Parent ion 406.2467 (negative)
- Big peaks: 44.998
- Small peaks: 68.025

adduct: [M+HCOO]-
formula: C19H31N5O2
smiles: C(C1CCCN(C(=O)NC2CCOC3(CCCCC3)C2)C1)n1ccnn1
instrument: Orbitrap ID-X
collision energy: 60% (normalized)
